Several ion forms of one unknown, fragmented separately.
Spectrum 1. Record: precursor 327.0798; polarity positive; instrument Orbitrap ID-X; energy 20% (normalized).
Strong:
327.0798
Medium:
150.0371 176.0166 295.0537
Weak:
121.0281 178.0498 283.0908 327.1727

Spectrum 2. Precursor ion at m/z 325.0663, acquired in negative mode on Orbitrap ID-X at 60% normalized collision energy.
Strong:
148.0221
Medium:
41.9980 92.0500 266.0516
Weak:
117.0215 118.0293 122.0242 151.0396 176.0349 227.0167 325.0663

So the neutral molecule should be 326.0725 from 327.0798 as [M+H]+, 326.0736 from 325.0663 as [M-H]-.
FORMULA	C17H14N2O3S
FRAGMENTS	from the [M+H]+ precursor, 295.0537 C16H11N2O2S+; 176.0166 C9H6NOS+; 150.0371 C8H8NS+
SMILES	COC(=O)c1ccc(NC(=O)c2ccc3nc(C)sc3c2)cc1
NAME	4-[[(2-methyl-1,3-benzothiazol-6-yl)-oxomethyl]amino]benzoic acid methyl ester
